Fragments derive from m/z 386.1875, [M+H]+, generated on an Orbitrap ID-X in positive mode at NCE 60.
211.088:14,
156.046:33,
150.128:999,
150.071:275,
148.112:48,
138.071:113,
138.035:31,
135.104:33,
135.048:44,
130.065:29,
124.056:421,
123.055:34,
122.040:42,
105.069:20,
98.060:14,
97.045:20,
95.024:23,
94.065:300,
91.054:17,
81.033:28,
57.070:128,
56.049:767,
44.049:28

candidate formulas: C21H24FN3O3 (+0.1 ppm), C11H22F3N9O3 (+1.2 ppm), C17H23N9S (+1.3 ppm), C23H28ClNO2 (-1.6 ppm); 38 CHNOPSFCl formulas within 5 ppm
formula: C21H24FN3O3
fragments: 150.128 C10H16N+, 150.071 C9H9FN+, 124.056 C7H7FN+, 94.065 C6H8N+, 56.049 C3H6N+
smiles: CC(C)(C)c1ccc(NC(=O)NCC2CN(c3ccc(F)cc3)C(=O)O2)cc1
